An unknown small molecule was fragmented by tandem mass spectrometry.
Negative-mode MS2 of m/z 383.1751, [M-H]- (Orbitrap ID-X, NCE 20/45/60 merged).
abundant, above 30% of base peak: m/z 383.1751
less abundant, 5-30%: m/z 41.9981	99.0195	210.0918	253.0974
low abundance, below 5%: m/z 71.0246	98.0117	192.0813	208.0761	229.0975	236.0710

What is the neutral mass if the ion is [M-H]-? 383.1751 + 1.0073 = 384.1824 Da.
Candidate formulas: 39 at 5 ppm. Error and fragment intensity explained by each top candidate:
C11H29N8O3PS +0.7 ppm, 92%
C15H22F2N8O2 -2.6 ppm, 57%
C25H24N2O2 -3.6 ppm, 100%
C17H26ClFN6O -4.4 ppm, 61%
Best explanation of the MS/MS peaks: C25H24N2O2 (-3.6 ppm, RDBE 15).
Key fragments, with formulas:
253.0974 C15H13N2O2-, loss of C10H10
236.0710 C15H10NO2-, loss of C10H13N
210.0918 C14H12NO-, loss of C11H11NO
99.0195 C3H3N2O2-, loss of C22H20
41.9981 CNO-, loss of C24H23NO; cyanate
These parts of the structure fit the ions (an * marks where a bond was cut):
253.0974 *NC(=O)CNC(=O)c1ccc(-c2ccccc2)cc1
236.0710 *C(=O)CNC(=O)c1ccc(-c2ccccc2)cc1
210.0918 *CNC(=O)c1ccc(-c2ccccc2)cc1
99.0195 *NC(=O)CNC(*)=O
All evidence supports C25H24N2O2 with the connectivity O=C(CNC(=O)c1ccc(-c2ccccc2)cc1)NC1CCCc2ccccc21.
